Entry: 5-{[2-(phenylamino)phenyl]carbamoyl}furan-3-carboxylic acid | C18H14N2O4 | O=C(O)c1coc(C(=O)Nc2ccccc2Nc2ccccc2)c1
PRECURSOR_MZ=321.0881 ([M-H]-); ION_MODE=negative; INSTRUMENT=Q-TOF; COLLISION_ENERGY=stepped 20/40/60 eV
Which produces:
TALL (>30%)	277.100, 131.064, 130.067
MEDIUM (5-30%)	259.088, 209.072, 207.093, 132.034
SHORT (<5%)	249.104, 235.087, 231.092, 133.041, 129.058
CCS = 178.9
